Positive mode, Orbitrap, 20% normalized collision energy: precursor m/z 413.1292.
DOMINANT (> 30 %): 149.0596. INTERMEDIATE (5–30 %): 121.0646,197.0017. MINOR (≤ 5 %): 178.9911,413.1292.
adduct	[M+H]+
neutral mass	412.1205
formula	C20H20N4O4S
fragments	149.0596 C9H9O2+, 121.0646 C8H9O+
smiles	c1cccc(OCC)c1C(=O)N1CCN(C(=O)c2cnc3sccn3c2=O)CC1
